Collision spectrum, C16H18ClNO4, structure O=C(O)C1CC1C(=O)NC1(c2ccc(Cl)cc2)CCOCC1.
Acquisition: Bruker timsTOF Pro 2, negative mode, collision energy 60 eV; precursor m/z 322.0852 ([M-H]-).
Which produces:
pico 83.0496 intens. 100
pico 136.0766 intens. 44
pico 84.0448 intens. 25
pico 111.0006 intens. 15
pico 220.0520 intens. 5
pico 178.0061 intens. 5
Ion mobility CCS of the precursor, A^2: 185.2
